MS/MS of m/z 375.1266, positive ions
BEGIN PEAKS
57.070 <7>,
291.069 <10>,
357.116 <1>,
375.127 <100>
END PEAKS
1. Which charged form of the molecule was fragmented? [M+H]+
2. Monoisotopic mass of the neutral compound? 374.1197
3. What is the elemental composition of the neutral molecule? C20H20ClFN2O2
4. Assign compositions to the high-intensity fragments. 291.069 C15H13ClFN2O+, 57.070 C4H9+
5. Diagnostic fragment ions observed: 57.070 = butyl cation
6. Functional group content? amide; benzene ring; aryl fluoride; aryl chloride
7. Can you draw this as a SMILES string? CC(C)(C)C(=O)N1CCc2ccc(NC(=O)c3ccc(F)cc3Cl)cc21
8. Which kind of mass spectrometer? Orbitrap ID-X
9. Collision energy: NCE 20
